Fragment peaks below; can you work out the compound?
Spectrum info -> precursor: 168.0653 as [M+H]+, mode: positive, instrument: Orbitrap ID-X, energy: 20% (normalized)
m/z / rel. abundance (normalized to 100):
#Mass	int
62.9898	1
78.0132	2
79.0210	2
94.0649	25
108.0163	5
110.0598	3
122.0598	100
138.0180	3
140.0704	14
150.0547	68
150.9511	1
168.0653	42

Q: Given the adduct [M+H]+, what is the neutral mass? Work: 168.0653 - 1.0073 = 167.0580 Da.
For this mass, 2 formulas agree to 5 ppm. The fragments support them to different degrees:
C6H11F2NS 0.0 ppm, 1%
C8H9NO3 -1.3 ppm, 94%
No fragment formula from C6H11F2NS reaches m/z 122.0598, yet C8H9NO3 explains it as C7H8NO+.
Final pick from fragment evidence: C8H9NO3, at -1.3 ppm, RDBE 5.
Main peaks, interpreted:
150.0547 C8H8NO2+, loss of water (H2O)
140.0704 C7H10NO2+, loss of carbon monoxide (CO)
122.0598 C7H8NO+, loss of formic acid (or H2O + CO) (CH2O2)
110.0598 C6H8NO+, loss of C2H2O2
94.0649 C6H8N+, loss of C2H2O3
Q: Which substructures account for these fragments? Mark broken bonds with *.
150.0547 *C(=O)Cn1ccc(C)cc1=O
122.0598 *Cn1ccc(C)cc1=O
110.0598 *n1ccc(C)cc1=O
So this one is (4-Methyl-2-oxo-2H-pyridin-1-yl)-acetic acid, C8H9NO3, with SMILES Cc1ccn(CC(=O)O)c(=O)c1.
